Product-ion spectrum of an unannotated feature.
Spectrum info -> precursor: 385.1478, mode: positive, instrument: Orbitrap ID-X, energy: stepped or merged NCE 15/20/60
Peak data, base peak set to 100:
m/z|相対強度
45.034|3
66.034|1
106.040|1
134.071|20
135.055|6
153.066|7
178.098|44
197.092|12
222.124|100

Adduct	[M+H]+
Formula	C17H19F3N4O3
Smiles	CC1Cc2c(C(=O)NCCOc3ncccc3C(F)(F)F)n[nH]c2C(C)O1
